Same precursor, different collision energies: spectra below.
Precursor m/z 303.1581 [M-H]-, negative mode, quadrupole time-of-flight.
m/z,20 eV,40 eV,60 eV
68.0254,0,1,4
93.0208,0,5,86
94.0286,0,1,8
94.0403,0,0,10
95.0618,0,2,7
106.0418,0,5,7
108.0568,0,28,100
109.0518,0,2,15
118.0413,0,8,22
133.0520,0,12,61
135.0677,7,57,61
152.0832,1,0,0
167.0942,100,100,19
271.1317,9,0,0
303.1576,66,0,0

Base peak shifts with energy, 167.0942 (C7H11N4O-) first, then 108.0568 (C5H6N3-) at the top of the ramp.
1. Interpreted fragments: 167.0942 C7H11N4O-, 135.0677 C6H7N4-, 133.0520 C6H5N4-, 118.0413 C6H4N3-, 109.0518 C4H5N4-, 108.0568 C5H6N3-, 93.0208 C3HN4-
2. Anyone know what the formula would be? C14H20N6O2
3. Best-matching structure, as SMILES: COC1CC(c2ncn[nH]2)N(C(=O)Cn2nc(C)cc2C)C1
